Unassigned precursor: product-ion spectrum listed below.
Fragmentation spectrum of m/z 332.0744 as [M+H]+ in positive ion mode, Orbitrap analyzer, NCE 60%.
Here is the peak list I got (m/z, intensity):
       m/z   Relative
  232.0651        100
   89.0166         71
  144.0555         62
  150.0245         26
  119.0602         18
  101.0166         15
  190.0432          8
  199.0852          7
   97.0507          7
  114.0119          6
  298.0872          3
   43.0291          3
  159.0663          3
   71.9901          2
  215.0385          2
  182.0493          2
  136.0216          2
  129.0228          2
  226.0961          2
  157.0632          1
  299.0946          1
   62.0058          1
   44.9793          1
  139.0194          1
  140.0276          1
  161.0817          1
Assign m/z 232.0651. C10H10N5S+
m/z 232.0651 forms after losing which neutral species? C3H4N2S
Molecular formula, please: C13H13N7S2
Rings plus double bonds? 11
Identify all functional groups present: aniline nitrogen, thioether, benzene ring
Inferred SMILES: Cc1nnc(SCc2nc(N)nc(Nc3ccccc3)n2)s1
